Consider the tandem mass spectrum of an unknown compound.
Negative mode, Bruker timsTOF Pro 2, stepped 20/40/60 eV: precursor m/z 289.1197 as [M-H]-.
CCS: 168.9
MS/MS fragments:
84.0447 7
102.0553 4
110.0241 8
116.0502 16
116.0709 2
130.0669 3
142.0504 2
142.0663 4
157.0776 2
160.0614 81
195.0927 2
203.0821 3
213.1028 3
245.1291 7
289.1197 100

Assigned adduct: [M-H]-. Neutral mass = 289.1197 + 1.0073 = 290.1270 Da.
Considering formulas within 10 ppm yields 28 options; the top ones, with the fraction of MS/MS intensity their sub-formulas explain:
C15H18N2O4 +1.1 ppm, 100%
C12H19FN2O5 -2.8 ppm, 84%
C6H17F3N8S +7.2 ppm, 83%
C13H15FN6O -7.4 ppm, 93%
m/z 245.1291 is explained by C15H18N2O4 as C14H17N2O2-; no subformula of C13H15FN6O matches it.
Best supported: C15H18N2O4, mass error +1.1 ppm, RDBE 8.
Peak-by-peak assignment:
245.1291 C14H17N2O2-, loss of carbon dioxide (CO2)
160.0614 C6H10NO4-, loss of C9H7N
142.0663 C10H8N-, loss of C5H9NO4
116.0502 C8H6N-, loss of C7H11NO4
110.0241 C5H4NO2-, loss of C10H13NO2
102.0553 C4H8NO2-, loss of C11H9NO2
84.0447 C4H6NO-, loss of C11H11NO3
Matched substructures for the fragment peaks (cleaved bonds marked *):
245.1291 *C(Cc1c[nH]c2ccccc12)NC(=O)C(C)OC
160.0614 *C(NC(=O)C(C)OC)C(=O)O
142.0663 *C(*)Cc1c[nH]c2ccccc12
116.0502 *c1c[nH]c2ccccc12
The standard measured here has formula C15H18N2O4 and structure COC(C)C(=O)NC(Cc1c[nH]c2ccccc12)C(=O)O.
Isomeric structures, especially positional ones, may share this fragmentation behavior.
